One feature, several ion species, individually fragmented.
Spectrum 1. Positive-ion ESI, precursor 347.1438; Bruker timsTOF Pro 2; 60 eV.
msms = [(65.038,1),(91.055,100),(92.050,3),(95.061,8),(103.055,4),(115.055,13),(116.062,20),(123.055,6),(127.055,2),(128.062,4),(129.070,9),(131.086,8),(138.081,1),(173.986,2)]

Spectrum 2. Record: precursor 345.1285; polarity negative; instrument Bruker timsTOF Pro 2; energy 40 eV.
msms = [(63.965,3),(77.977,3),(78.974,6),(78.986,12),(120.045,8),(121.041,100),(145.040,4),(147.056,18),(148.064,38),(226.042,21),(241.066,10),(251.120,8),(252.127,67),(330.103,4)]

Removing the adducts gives 346.1365 from 347.1438 as [M+H]+, 346.1358 from 345.1285 as [M-H]-.
Formula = C18H22N2O3S
Fragments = from the [M+H]+ precursor, 131.086 C10H11+, 129.070 C10H9+, 116.062 C9H8+, 115.055 C9H7+, 91.055 C7H7+
Smiles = COc1cc(NC2CC(c3ccccc3)C2)ccc1NS(C)(=O)=O
